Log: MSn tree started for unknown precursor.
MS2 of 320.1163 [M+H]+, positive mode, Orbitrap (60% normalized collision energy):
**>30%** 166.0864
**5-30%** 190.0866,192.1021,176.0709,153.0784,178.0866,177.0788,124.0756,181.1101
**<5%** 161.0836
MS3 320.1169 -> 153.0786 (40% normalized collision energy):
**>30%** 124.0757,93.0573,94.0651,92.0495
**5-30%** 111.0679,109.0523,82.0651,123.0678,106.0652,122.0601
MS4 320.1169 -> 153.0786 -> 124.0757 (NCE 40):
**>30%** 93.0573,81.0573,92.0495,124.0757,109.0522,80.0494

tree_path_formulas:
C13H22NO6S+ -(C5H11O4S)-> C8H11NO2+ -(CHO)-> C7H10NO+
- Identify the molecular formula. C13H21NO6S
- Substance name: DAOS
- Structure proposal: CCN(CC(O)CS(=O)(=O)O)c1cc(OC)cc(OC)c1
